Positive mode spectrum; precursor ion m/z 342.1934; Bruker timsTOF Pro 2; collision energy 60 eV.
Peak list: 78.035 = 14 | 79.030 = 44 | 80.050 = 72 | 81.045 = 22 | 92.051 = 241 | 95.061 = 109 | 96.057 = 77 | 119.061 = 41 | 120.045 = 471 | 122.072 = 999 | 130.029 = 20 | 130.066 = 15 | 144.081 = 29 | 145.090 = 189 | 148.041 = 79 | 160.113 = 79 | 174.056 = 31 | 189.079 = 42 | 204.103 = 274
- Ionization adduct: [M+H]+
- What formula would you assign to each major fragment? 204.103 C12H14NO2+; 160.113 C11H14N+; 148.041 C8H6NO2+; 145.090 C10H11N+; 122.072 C6H8N3+; 120.045 C7H6NO+; 96.057 C4H6N3+; 92.051 C6H6N+
- Fragment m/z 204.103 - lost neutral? C6H10N4
- What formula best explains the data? C18H23N5O2
- how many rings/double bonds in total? 10
- Write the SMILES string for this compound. CC(C)(C)C(=O)Nc1ccccc1C(=O)NCCNc1ncccn1
